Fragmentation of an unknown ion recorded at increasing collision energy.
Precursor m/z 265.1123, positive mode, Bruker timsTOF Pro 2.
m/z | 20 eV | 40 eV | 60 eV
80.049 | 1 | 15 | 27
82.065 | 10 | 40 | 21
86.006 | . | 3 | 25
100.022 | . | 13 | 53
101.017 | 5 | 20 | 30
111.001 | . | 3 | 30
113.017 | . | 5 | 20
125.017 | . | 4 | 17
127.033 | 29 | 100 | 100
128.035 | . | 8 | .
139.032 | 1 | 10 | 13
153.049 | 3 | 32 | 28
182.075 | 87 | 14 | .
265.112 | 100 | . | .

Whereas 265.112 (C12H17N4OS+) is the most intense fragment under gentle conditions, 127.033 (C5H7N2S+) prevails under harsh ones.
What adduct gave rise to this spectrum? [M+H]+. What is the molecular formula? C12H16N4OS. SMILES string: Cc1cc(CN2CCN(c3nccs3)CC2)no1. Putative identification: 1-[(5-methyl-1,2-oxazol-3-yl)methyl]-4-(1,3-thiazol-2-yl)piperazine.
